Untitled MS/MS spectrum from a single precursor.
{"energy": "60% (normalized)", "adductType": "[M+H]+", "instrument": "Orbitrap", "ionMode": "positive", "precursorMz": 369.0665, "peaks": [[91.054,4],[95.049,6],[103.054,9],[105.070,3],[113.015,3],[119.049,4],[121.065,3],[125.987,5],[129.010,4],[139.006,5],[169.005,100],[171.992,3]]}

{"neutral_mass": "368.0598", "precursor_ion": "C16H18ClN2O4S+", "formula": "C16H17ClN2O4S", "smiles": "COc1ccc(Cl)cc1C(=O)NCCc1ccc(S(N)(=O)=O)cc1"}
